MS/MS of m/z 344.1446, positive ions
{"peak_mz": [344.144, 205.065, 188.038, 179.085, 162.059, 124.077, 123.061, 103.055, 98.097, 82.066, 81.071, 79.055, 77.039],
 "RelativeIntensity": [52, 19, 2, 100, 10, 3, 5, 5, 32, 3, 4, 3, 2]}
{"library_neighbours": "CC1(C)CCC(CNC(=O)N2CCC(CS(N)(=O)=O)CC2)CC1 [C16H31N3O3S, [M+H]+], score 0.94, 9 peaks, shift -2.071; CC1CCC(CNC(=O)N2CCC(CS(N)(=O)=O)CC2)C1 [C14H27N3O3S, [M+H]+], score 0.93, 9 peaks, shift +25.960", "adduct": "[M+H]+", "neutral_mass": "343.1366", "formula": "C15H22FN3O3S", "groups": "sulfonamide; urea; benzene ring; piperidine; aryl fluoride", "smiles": "NS(=O)(=O)CC1CCN(C(=O)NCCc2ccccc2F)CC1", "instrument": "Bruker timsTOF Pro 2", "collision_energy": "20/40/60 eV combined", "ccs": "173.3"}
